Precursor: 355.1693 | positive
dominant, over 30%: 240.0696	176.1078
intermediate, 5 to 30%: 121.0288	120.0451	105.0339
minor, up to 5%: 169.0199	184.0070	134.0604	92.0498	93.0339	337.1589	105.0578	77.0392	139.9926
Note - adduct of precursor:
[M+H]+
What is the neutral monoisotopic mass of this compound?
354.1613
Candidate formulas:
C17H32ClFS2 (+0.6 ppm), C17H26N2O4S (+2.0 ppm), C12H21F3N6O3 (-2.0 ppm), C20H25F3S (-2.5 ppm), C23H21F3 (+7.0 ppm); 61 CHNOPSFCl formulas within 10 ppm
What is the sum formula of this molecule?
C17H26N2O4S
Formula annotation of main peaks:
240.0696 C11H14NO3S+; 176.1078 C11H14NO+; 169.0199 C7H7NO2S+; 120.0451 C7H6NO+; 105.0339 C7H5O+
Substructure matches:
amide; alcohol; sulfonamide; benzene ring; piperidine
Resolved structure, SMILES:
CC(C)CNS(=O)(=O)c1ccc(C(=O)N2CCC(C)C(O)C2)cc1
Which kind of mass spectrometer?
Bruker timsTOF Pro 2
Energy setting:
40 eV
Collision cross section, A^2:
191.3
